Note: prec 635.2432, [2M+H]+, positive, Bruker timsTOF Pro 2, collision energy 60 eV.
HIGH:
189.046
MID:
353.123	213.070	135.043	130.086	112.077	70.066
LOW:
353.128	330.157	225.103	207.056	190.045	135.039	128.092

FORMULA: C16H16FN3O3
PRECURSOR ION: C32H33F2N6O6+
SMILES: CC(=O)N1CCC(OC(=O)c2c[nH]nc2-c2ccc(F)cc2)C1
